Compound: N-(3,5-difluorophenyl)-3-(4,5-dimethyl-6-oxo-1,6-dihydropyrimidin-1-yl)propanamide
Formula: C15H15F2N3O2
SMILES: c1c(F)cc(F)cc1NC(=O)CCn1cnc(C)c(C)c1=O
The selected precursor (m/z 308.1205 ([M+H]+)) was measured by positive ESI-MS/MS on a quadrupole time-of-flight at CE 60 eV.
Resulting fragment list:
+++ >30%: 101.0204 / 113.0204 [C6H3F2+] / 125.0717 / 128.0314 [C6H4F2N+]
++ 5-30%: 70.0654 / 98.0604 / 108.0253 / 109.0454 [C7H6F+] / 130.0476 [C6H6F2N+] / 156.0261 [C7H4F2NO+] / 156.0627 [C8H8F2N+]
+ <5%: 81.0336 / 107.0612 / 116.0497 / 136.0568 / 154.0476 [C8H6F2N+]
Ion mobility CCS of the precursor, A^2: 174.3
